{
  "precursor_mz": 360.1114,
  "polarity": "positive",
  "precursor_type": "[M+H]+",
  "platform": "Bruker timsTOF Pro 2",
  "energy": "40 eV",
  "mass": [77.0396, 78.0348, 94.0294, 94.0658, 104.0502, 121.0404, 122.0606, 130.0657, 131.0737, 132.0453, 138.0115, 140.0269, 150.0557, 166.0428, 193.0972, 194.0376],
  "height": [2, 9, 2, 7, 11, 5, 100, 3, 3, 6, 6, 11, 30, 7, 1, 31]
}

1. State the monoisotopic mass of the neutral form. 359.1037
2. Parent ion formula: C18H19ClN3O3+
3. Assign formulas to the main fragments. 194.0376 C10H9ClNO+, 150.0557 C8H8NO2+, 122.0606 C7H8NO+
4. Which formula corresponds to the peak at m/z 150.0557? C8H8NO2+
5. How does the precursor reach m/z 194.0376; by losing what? C8H10N2O2
6. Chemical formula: C18H18ClN3O3
7. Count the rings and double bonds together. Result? 11
8. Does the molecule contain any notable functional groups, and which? amide, lactam, benzene ring, pyridine, aryl chloride
9. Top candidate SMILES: CCOc1cccnc1C(=O)NC1CCN(c2ccccc2Cl)C1=O
